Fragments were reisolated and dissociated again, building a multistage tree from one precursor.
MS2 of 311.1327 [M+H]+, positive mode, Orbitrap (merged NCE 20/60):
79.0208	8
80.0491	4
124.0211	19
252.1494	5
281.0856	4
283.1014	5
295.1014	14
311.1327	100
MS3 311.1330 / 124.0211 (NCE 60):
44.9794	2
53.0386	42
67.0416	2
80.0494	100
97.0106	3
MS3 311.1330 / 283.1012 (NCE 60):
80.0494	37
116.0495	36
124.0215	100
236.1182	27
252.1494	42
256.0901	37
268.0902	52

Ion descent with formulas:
C17H19N4S+, minus C2H4 gives C15H15N4S+
Formula: C17H18N4S
Smiles: CCc1nc(Nc2nc3ccccc3s2)nc2c1CCCC2
